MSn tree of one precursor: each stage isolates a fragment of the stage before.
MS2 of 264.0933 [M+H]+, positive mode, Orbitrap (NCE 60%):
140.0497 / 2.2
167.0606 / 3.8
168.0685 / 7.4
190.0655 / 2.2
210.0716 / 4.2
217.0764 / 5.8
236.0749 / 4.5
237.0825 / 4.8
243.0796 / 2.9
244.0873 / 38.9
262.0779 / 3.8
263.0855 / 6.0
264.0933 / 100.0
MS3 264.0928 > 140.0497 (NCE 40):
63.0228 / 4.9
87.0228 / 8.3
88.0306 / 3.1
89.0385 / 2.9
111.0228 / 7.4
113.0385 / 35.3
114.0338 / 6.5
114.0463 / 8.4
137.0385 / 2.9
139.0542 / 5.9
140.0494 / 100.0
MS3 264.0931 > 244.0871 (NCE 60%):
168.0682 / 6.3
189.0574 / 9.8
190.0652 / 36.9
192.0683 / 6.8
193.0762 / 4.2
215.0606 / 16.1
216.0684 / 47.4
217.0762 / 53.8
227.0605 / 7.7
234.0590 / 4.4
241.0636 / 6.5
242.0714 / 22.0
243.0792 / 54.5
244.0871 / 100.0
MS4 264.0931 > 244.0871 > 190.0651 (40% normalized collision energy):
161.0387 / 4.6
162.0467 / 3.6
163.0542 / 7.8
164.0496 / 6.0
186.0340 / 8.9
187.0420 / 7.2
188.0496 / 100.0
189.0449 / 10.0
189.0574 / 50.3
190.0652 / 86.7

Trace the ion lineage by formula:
C16H11FN3+ -(FH)-> C16H10N3+ -(C2H2N2)-> C14H8N+
Which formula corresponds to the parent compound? C16H10FN3. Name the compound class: Organoheterocyclic compounds > Indoles and derivatives > Pyridoindoles. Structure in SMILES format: Fc1ccc(-c2ccc3c(c2)[nH]c2ccncc23)cn1.
